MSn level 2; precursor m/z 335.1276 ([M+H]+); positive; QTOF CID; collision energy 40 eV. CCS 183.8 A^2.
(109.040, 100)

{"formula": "C16H19ClN4O2", "fragments": "109.040 C5H5N2O+", "smiles": "Cn1cc(C(=O)Nc2ccc(CN3CCOCC3)c(Cl)c2)cn1", "name": "N-{3-chloro-4-[(morpholin-4-yl)methyl]phenyl}-1-methyl-1H-pyrazole-4-carboxamide"}
